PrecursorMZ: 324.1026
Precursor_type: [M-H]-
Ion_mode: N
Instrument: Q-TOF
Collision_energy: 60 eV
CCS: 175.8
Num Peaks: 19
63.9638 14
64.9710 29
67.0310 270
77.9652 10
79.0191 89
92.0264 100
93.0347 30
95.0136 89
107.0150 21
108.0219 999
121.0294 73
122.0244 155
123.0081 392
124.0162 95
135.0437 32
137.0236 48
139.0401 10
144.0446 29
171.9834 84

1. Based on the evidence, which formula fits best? C14H19N3O4S
2. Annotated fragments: 135.0437 C8H7O2-; 121.0294 C7H5O2-; 93.0347 C6H5O-; 67.0310 C3H3N2-
3. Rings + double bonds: 7
4. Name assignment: N-[3-(1H-imidazol-1-yl)propyl]-2,5-dimethoxybenzene-1-sulfonamide
5. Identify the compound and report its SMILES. COc1ccc(OC)c(S(=O)(=O)NCCCn2ccnc2)c1
